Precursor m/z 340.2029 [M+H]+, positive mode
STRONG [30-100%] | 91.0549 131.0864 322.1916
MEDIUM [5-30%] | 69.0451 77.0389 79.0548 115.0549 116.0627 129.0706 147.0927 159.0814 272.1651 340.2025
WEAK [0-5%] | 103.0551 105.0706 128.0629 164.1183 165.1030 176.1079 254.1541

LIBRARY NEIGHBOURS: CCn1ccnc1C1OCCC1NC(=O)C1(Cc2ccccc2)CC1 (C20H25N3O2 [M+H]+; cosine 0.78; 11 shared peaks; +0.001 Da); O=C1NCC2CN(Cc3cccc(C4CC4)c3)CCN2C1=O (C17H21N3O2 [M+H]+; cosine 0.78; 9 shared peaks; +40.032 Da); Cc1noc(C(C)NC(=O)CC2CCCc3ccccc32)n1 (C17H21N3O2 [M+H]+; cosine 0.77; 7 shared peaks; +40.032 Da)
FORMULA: C20H25N3O2
FRAGMENTS: 322.1916 C20H24N3O+, 131.0864 C10H11+, 116.0627 C9H8+, 115.0549 C9H7+, 91.0549 C7H7+
DIAGNOSTIC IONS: 77.0389 = phenyl
SMILES: Cc1cccc(C2(C(=O)NC3CC(Cn4cccn4)CC3O)CC2)c1
NAME: rac-N-[(1R,2R)-2-hydroxy-4-[(1H-pyrazol-1-yl)methyl]cyclopentyl]-1-(3-methylphenyl)cyclopropane-1-carboxamide
INSTRUMENT: Bruker timsTOF Pro 2
COLLISION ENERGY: 20/40/60 eV combined
CCS: 185.8
